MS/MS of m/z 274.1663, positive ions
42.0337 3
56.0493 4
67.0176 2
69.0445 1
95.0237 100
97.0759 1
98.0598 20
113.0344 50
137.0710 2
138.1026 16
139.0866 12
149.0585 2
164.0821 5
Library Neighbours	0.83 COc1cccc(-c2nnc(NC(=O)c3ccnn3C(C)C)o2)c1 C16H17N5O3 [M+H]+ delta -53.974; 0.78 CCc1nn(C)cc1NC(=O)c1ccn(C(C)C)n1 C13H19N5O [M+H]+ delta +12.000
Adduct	[M+H]+
Neutral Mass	273.1590
Candidate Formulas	C14H19N5O (+0.2 ppm), C6H21ClFN9 (-0.8 ppm), C14H27NS2 (+1.9 ppm), C9H19F4N5 (+5.0 ppm); 5 CHNOPSFCl formulas within 5 ppm
Formula	C14H19N5O
Fragments	139.0866 C7H11N2O+; 138.1026 C7H12N3+; 95.0237 C4H3N2O+
Smiles	CCc1cc(NC(=O)c2ccnn2C(C)C)nc(C)n1
Instrument	Orbitrap ID-X
Collision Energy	NCE 60
